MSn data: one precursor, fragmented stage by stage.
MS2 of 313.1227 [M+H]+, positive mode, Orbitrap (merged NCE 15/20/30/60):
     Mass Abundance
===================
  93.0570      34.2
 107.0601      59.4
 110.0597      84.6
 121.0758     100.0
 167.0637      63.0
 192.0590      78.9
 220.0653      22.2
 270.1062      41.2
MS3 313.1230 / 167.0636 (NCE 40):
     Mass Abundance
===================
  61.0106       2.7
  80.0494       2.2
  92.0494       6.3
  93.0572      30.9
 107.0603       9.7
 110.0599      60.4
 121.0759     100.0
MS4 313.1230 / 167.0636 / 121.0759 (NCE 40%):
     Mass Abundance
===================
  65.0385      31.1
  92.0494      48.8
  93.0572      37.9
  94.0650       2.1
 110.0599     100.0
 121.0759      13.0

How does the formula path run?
C15H17N6S+, minus C7H6N4 gives C8H11N2S+, minus CH2S gives C7H9N2+
Formula	C15H16N6S
Smiles	c1ccc(-n2nnnc2SCCNCc2ccccn2)cc1
